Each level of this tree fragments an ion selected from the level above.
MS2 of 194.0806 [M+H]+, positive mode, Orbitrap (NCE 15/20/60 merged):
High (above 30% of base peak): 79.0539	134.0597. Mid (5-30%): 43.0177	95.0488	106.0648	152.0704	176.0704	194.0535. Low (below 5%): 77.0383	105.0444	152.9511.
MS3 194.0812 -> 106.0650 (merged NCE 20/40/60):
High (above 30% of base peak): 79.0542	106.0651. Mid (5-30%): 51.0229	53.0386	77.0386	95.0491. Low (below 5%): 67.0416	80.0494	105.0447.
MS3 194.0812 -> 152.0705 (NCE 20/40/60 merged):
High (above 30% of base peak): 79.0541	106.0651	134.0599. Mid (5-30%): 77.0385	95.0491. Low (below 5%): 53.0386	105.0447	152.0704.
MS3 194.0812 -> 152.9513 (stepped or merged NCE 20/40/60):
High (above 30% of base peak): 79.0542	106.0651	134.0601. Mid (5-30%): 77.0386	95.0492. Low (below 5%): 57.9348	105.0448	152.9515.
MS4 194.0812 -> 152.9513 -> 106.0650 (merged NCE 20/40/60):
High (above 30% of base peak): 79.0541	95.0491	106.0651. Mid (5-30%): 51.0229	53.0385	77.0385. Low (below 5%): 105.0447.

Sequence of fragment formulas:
C10H12NO3+ -(C3H4O3)-> C7H8N+
C10H12NO3+ -(C2H2O)-> C8H10NO2+
formula	C10H11NO3
smiles	CC(=O)Nc1c(C)cccc1C(=O)O
name	2-Acetamido-3-methylbenzoic acid
